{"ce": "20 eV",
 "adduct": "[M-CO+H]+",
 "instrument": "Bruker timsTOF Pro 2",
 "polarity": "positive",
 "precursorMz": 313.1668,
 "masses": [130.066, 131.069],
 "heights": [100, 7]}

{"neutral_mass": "340.1535", "formula": "C18H20N4O3", "fragments": "130.066 C9H8N+", "smiles": "O=C(NCC(=O)N1CC2CNCC2C1)c1cnc2ccccc2c1O"}
